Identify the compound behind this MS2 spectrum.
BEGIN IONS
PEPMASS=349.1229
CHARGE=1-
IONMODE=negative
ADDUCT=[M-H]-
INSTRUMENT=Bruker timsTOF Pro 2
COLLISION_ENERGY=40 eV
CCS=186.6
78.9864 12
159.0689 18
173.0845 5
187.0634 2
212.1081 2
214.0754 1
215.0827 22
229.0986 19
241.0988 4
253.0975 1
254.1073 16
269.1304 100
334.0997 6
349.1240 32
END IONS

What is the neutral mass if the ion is [M-H]-? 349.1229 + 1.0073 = 350.1302 Da.
80 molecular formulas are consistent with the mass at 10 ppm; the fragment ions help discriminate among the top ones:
C17H22N2O4S +0.4 ppm, 100%
C16H20FN4O2P -1.8 ppm, 100%
C11H23N6O3PS +3.4 ppm, 99%
Fragment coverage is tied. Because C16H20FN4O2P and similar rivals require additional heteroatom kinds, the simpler C17H22N2O4S is chosen (+0.4 ppm; RDBE 8).
What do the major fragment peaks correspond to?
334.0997 C16H18N2O4S-, loss of a methyl radical (CH3)
269.1304 C16H17N2O2-, loss of CH4O2S
254.1073 C15H14N2O2-, loss of C2H7O2S
229.0986 C13H13N2O2-, loss of C4H8O2S
215.0827 C12H11N2O2-, loss of C5H10O2S
159.0689 C10H9NO-, loss of C7H12NO3S
78.9864 CH3O2S-, loss of C16H18N2O2
Cleavage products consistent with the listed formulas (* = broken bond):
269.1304 *C1CCCN(C(=O)c2ccc3c(c2)C(C)(C)C(=O)N3)C1
159.0689 *c1ccc2c(c1)C(C)(C)C(=O)N2
78.9864 *S(C)(=O)=O
Thus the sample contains 5-(3-methanesulfonylpiperidine-1-carbonyl)-3,3-dimethyl-2,3-dihydro-1H-indol-2-one (C17H22N2O4S), drawn as CC1(C)C(=O)Nc2ccc(C(=O)N3CCCC(S(C)(=O)=O)C3)cc21.
